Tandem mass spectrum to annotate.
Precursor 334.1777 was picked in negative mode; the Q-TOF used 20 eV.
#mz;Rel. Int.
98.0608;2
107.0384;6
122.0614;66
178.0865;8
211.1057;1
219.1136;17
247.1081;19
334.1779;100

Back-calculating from [M-H]-, 334.1777 + 1.0073 yields a neutral mass of 335.1850 Da.
Elemental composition C17H25N3O4 (+1.4 ppm, RDBE 7), picked from 26 formulas within 10 ppm.
Top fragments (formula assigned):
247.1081 C13H15N2O3-, loss of morpholine (C4H9NO)
219.1136 C12H15N2O2-, loss of C5H9NO2
178.0865 C10H12NO2-, loss of C7H12N2O2
122.0614 C7H8NO-, loss of C10H16N2O3
107.0384 C6H5NO-, loss of C11H19N2O3
Which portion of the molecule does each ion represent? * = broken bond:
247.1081 *C(=O)CN(C)C(C)C(=O)Nc1cccc(OC)c1
219.1136 *CN(C)C(C)C(=O)Nc1cccc(OC)c1
178.0865 *C(C)C(=O)Nc1cccc(OC)c1
122.0614 *Nc1cccc(OC)c1
All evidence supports C17H25N3O4 with the connectivity COc1cccc(NC(=O)C(C)N(C)CC(=O)N2CCOCC2)c1.
